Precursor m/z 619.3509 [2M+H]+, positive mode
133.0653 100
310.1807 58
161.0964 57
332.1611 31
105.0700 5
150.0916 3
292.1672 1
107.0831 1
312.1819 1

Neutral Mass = 309.1729
Formula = C20H23NO2
Fragments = 310.1807 C20H24NO2+, 161.0964 C11H13O+, 133.0653 C9H9O+
Smiles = CCOc1cccc(C2CC2NC(=O)c2ccc(C)c(C)c2)c1
Instrument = Bruker timsTOF Pro 2
Collision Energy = 20/40/60 eV combined
Ccs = 257.7
